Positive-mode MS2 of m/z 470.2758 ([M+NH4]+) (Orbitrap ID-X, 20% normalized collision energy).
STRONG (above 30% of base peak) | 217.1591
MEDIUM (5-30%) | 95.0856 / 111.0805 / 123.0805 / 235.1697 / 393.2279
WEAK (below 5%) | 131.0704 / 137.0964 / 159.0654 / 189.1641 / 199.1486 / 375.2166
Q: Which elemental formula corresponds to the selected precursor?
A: C24H40NO8+
Q: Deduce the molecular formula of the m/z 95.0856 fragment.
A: C7H11+
Q: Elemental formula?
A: C24H36O8
Q: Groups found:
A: ester; ketone; alcohol
Q: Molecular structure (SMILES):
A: CC(=O)OC(C)C(C)(O)C(=O)OC1CCC2(C)CC(=O)C(=C(C)C)CC2C1(C)OC(C)=O
Q: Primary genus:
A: Laggera
